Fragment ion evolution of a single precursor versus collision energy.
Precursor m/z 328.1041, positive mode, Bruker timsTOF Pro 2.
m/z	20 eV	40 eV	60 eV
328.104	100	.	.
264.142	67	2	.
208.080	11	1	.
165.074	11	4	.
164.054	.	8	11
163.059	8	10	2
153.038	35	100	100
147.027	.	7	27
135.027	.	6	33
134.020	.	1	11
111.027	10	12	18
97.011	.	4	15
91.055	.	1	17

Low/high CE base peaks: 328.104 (C15H22NO3S2+) / 153.038 (C8H9OS+).
{"adduct": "[M+H]+", "fragments": "208.080 C11H14NOS+; 165.074 C10H13S+; 164.054 C9H10NS+; 153.038 C8H9OS+; 147.027 C9H7S+; 135.027 C8H7S+; 134.020 C8H6S+; 111.027 C6H7S+", "formula": "C15H21NO3S2", "smiles": "C1CC1(C)S(=O)(=O)N1CCC2(CC1)OCCc1ccsc12", "name": "1-[(1-methylcyclopropyl)sulfonyl]-4',5'-dihydrospiro[piperidine-4,7'-thieno[2,3-c]pyran]"}
